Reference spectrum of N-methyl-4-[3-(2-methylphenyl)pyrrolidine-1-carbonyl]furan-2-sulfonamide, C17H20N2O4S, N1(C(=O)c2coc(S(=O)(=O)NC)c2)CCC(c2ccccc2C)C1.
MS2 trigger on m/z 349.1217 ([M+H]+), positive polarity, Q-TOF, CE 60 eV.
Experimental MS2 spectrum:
68.0501 19 C4H6N+
77.0389 16 C6H5+
79.0549 16 C6H7+
83.0132 72
91.0551 40 C7H7+
95.0132 27 C5H3O2+
96.0451 34 C5H6NO+
103.0544 14 C8H7+
105.0707 96 C8H9+
115.0547 49 C9H7+
117.0696 36 C9H9+
128.0620 33 C10H8+
129.0703 52 C10H9+
130.0777 63 C10H10+
188.0019 100 C6H6NO4S+
Ion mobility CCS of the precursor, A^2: 188.1
